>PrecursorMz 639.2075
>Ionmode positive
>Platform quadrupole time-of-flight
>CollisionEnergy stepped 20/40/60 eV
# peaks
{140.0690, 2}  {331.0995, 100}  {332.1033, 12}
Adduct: [2M+Na]+
Formula: C11H15F3N4O3
